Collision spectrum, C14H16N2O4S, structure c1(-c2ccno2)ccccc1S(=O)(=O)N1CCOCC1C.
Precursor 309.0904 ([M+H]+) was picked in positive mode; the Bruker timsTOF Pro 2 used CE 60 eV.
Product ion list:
- +++ (>30%): 76.0315 [C6H4+], 89.0391, 104.0259, 116.0498 [C8H6N+]
- ++ (5-30%): 86.0605 [C4H8NO+], 90.0346, 151.9940 [C7H4O2S+]
- + (<5%): 77.0402 [C6H5+], 84.0803 [C5H10N+], 96.0038 [C5H4S+], 97.0111 [C5H5S+], 100.0762 [C5H10NO+], 144.0449 [C9H6NO+], 153.0025 [C7H5O2S+]
CCS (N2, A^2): 163.8
